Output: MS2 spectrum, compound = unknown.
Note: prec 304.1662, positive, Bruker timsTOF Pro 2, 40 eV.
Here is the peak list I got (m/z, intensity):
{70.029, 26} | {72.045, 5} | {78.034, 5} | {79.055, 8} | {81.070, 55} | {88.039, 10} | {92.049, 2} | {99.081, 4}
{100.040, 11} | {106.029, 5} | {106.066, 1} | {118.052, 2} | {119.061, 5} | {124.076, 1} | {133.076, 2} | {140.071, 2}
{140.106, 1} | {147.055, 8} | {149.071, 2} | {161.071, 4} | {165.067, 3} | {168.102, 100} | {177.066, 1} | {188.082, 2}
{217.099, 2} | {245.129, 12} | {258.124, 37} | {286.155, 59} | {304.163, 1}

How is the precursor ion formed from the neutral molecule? [M+H]+. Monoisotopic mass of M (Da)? 303.1583. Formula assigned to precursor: C16H22N3O3+. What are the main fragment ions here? 286.155 C16H20N3O2+; 258.124 C14H16N3O2+; 245.129 C14H17N2O2+; 168.102 C9H14NO2+; 100.040 C4H6NO2+; 88.039 C3H6NO2+; 81.070 C6H9+; 70.029 C3H4NO+. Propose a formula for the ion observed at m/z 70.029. C3H4NO+. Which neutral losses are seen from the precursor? H2O (water) to 286.155. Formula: C16H21N3O3. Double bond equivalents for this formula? 8. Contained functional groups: amide; pyridine; morpholine. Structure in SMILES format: CNC(=O)c1ccc(C(=O)N2CCOC(C3CCC3)C2)cn1.
